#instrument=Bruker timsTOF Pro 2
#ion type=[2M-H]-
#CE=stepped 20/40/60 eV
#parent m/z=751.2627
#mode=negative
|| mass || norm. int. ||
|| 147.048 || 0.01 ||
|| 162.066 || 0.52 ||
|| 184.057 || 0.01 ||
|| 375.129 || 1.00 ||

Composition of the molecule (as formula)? C18H18F2N4O3
Formula, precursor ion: C36H35F4N8O6-
Assigned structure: Cn1nc(-c2ccco2)cc1NC(=O)NCc1cccc(OCC(F)F)c1
